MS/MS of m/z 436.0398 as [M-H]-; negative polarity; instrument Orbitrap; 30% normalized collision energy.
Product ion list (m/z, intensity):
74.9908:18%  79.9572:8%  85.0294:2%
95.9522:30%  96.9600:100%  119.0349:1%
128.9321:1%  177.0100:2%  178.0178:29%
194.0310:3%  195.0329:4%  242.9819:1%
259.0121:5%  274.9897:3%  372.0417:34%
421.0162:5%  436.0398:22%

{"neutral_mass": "437.0484", "formula": "C12H23NO10S3", "fragments": "421.0162 C11H19NO10S3-, 372.0417 C11H18NO9S2-, 195.0329 C6H11O5S-, 178.0178 C5H8NO4S-, 96.9600 HO4S-, 95.9522 O4S-, 79.9572 O3S-, 74.9908 C2H3OS-", "diagnostic_ions": "96.9600 = hydrogen sulfate; 79.9572 = SO3 radical anion", "np_class": "Amino acids and Peptides > Amino acid glycosides", "smiles": "C[S+]([O-])CCCCC(=NOS(=O)(=O)O)SC1OC(CO)C(O)C(O)C1O", "name": "Glucoraphanin", "main_family": "Brassicaceae"}
